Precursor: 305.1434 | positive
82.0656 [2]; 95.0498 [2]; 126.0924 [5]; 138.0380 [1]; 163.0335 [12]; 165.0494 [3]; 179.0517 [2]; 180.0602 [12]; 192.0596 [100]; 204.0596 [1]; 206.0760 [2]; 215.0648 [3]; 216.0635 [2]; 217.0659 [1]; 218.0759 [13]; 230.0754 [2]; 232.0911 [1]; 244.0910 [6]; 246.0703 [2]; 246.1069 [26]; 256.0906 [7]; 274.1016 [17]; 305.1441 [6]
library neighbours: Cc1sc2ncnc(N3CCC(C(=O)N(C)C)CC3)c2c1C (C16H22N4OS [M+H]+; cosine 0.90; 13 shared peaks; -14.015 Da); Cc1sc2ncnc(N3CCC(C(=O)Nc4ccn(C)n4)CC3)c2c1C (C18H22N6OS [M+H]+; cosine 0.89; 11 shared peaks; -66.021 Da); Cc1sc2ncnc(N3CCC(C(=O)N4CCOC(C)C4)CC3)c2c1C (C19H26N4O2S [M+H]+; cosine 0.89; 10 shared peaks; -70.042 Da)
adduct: [M+H]+
neutral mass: 304.1358
formula: C15H20N4OS
fragments: 274.1016 C14H16N3OS+, 256.0906 C14H14N3S+, 246.1069 C13H16N3S+, 244.0910 C13H14N3S+, 218.0759 C11H12N3S+, 192.0596 C9H10N3S+, 180.0602 C8H10N3S+, 163.0335 C8H7N2S+
groups: amide, piperidine, thiophene, pyrimidine
smiles: CNC(=O)C1CCN(c2ncnc3sc(C)c(C)c23)CC1
name: 1-{5,6-dimethylthieno[2,3-d]pyrimidin-4-yl}-N-methylpiperidine-4-carboxamide
instrument: Bruker timsTOF Pro 2
collision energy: 40 eV
ccs: 169.9
